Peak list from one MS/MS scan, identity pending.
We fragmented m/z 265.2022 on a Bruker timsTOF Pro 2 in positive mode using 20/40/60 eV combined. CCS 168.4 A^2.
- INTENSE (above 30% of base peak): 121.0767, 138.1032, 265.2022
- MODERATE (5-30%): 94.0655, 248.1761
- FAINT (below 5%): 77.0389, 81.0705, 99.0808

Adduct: [M+H]+
Formula: C14H24N4O
Smiles: CC(C)CC(CN)C(=O)NC1CCc2[nH]ncc2C1
Name: 2-(aminomethyl)-4-methyl-N-(4,5,6,7-tetrahydro-1H-indazol-5-yl)pentanamide
